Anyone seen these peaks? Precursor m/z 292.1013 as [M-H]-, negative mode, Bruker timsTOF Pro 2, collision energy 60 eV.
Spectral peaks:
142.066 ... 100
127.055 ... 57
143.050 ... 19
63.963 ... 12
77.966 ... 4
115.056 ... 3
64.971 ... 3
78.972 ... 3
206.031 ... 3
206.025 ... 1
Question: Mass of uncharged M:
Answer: 293.1086
Question: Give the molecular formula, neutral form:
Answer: C15H19NO3S
Question: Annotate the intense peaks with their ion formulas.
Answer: 127.055 C10H7-, 77.966 NO2S-, 63.963 O2S-
Question: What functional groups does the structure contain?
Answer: alcohol, sulfonamide, benzene ring
Question: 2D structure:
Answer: CC(CO)C(C)NS(=O)(=O)c1cccc2ccccc12
